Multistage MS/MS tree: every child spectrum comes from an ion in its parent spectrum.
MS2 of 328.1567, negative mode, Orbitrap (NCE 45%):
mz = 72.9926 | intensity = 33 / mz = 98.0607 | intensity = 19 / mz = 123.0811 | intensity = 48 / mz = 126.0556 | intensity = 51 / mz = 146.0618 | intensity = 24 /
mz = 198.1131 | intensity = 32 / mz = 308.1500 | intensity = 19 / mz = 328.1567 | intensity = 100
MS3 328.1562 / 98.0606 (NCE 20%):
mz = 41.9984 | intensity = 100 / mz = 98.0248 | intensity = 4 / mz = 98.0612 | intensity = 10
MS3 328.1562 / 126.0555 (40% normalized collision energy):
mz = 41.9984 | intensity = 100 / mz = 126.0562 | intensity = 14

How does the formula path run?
C16H23FNO5-, minus C11H15FO4 gives C5H8NO-
C16H23FNO5-, minus C10H15FO3 gives C6H8NO2-
Adduct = [M-H]-
Formula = C16H24FNO5
Name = (2R,5S)-5-[1-(4-fluorooxane-4-carbonyl)piperidin-4-yl]oxolane-2-carboxylic acid
Smiles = O=C(O)C1CCC(C2CCN(C(=O)C3(F)CCOCC3)CC2)O1
